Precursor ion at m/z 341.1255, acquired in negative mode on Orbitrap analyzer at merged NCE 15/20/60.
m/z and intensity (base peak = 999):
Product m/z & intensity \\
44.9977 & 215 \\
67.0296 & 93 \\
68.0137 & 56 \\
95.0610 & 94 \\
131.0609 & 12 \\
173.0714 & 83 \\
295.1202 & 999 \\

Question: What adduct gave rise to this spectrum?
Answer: [M+HCOO]-
Question: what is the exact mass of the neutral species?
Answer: 296.1273
Question: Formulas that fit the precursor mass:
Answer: C16H16N4O2 (-0.1 ppm), C8H18ClFN8O (-1.1 ppm), C8H20N6O4S (+2.1 ppm), C15H20O6 (+4.4 ppm); 15 CHNOPSFCl formulas within 5 ppm
Question: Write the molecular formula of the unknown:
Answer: C16H16N4O2
Question: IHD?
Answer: 11
Question: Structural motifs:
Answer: amide; benzene ring; pyrazole
Question: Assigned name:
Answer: 1-ethyl-N-[2-methyl-5-(1,3-oxazol-2-yl)phenyl]-1H-pyrazole-4-carboxamide
Question: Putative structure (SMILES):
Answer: c1cc(-c2ncco2)cc(NC(=O)c2cnn(CC)c2)c1C
